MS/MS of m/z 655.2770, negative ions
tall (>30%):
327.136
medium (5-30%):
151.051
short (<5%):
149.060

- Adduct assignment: [2M-H]-
- Chemical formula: C18H20N2O4
- Any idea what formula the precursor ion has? C36H39N4O8-
- Key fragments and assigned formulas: 327.136 C18H19N2O4-, 151.051 C7H7N2O2-
- SMILES: CC(NC(=O)c1ccn(C)c(=O)c1)C(Cc1ccccc1)C(=O)O
- Which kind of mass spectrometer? Bruker timsTOF Pro 2
- Collision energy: 40 eV
- CCS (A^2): 250.2
